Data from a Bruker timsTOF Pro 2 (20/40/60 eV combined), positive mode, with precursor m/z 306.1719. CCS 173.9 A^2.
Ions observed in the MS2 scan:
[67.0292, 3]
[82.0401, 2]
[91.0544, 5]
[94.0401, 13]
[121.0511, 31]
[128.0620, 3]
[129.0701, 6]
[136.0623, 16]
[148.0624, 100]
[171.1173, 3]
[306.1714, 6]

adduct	[M+H]+
neutral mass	305.1640
precursor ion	C18H20N5+
fragments	171.1173 C13H15+; 148.0624 C6H6N5+; 136.0623 C5H6N5+; 129.0701 C10H9+; 121.0511 C5H5N4+; 91.0544 C7H7+
diagnostic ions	91.0544 = benzyl/tropylium
formula	C18H19N5
rdbe	12
groups	aniline nitrogen, benzene ring
smiles	c1ccc(C2N(c3nccn4cnnc34)CC23CCCC3)cc1
